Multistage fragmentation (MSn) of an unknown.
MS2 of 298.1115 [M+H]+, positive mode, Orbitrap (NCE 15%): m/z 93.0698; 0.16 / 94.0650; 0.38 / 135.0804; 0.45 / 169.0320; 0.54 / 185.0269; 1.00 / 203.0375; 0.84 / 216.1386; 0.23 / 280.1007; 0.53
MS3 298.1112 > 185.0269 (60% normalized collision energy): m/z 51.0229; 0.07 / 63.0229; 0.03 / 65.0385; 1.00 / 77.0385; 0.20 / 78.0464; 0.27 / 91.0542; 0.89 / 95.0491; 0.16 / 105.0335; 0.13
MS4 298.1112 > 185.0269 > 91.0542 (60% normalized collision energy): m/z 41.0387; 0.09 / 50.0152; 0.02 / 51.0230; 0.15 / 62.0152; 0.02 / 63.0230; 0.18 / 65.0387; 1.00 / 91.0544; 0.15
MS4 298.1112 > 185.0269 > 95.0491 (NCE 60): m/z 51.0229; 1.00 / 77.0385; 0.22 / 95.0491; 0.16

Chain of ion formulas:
C14H20NO4S+ -(C6H11NO)-> C8H9O3S+ -(CH2O3S)-> C7H7+
C14H20NO4S+ -(C6H11NO)-> C8H9O3S+ -(C2H2O2S)-> C6H7O+
Formula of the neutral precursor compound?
C14H19NO4S
Structure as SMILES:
COc1ccc(C)cc1S(=O)(=O)N1CC(O)(C2CC2)C1
Exam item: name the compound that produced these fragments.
3-cyclopropyl-1-(2-methoxy-5-methylbenzenesulfonyl)azetidin-3-ol
